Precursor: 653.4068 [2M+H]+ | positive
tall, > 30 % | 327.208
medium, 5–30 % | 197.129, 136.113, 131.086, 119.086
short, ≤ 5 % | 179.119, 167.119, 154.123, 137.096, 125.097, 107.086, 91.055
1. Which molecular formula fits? C20H26N2O2
2. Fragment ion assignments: 327.208 C20H27N2O2+, 197.129 C10H17N2O2+, 136.113 C9H14N+, 131.086 C10H11+, 119.086 C9H11+
3. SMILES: Cc1cccc2c1CCC2NC(=O)NCC12CC1COC21CCC1
4. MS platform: Bruker timsTOF Pro 2
5. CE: 20/40/60 eV combined
6. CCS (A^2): 264.1
